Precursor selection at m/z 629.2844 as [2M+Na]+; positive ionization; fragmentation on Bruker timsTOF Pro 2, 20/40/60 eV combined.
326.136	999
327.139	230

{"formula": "C17H21NO4", "rdbe": "8"}
